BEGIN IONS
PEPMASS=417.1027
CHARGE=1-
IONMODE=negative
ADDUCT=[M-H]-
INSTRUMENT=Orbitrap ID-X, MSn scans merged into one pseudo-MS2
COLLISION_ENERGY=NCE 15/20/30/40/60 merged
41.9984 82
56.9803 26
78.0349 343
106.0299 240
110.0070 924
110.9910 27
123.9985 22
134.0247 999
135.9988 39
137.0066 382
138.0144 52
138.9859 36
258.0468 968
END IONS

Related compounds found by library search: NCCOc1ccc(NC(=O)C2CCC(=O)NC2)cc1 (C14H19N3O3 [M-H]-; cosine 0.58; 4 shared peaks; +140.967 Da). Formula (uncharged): C22H18N4O3S. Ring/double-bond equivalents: 16. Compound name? N-{4-[(5-PHENYL-1,3,4-OXADIAZOL-2-YL)METHOXY]PHENYL}-2-(PYRIDIN-4-YLSULFANYL)ACETAMIDE. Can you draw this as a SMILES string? O=C(CSc1ccncc1)Nc1ccc(OCc2nnc(-c3ccccc3)o2)cc1.
